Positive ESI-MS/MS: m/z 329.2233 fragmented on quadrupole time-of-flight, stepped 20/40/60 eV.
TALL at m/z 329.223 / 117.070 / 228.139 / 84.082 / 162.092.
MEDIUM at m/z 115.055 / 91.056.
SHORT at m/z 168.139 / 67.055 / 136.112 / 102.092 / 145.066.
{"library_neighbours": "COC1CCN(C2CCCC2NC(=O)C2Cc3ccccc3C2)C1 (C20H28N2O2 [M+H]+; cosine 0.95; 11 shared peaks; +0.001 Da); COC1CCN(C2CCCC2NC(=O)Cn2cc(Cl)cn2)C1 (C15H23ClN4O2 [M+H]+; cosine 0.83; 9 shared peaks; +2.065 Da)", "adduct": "[M+H-CH3OH]+", "neutral_mass": "360.2413", "formula": "C21H32N2O3", "groups": "amide, methoxy, tertiary amine, benzene ring, morpholine", "smiles": "COc1ccccc1C(C)(C)NC(=O)CC1(N2CCOCC2)CCCC1"}
